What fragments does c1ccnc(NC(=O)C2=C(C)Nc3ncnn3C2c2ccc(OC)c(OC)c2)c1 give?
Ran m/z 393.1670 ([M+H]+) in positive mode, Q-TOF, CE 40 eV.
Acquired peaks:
78.0343 / 9 [C5H4N+] | 95.0607 / 44 [C5H7N2+] | 109.0514 / 62 | 121.0399 / 22 [C6H5N2O+] | 135.0673 / 31 [C6H7N4+] | 161.0465 / 21 [C7H5N4O+] | 171.0558 / 40 [C10H7N2O+] | 189.0913 / 17 [C12H13O2+] | 200.0476 / 16 | 215.0710 / 100 [C13H11O3+] | 238.0751 / 16 | 255.0981 / 29 [C12H11N6O+] | 267.0879 / 5 [C14H11N4O2+] | 283.0845 / 7 [C14H11N4O3+] | 284.0905 / 9 | 299.1144 / 74 [C15H15N4O3+]
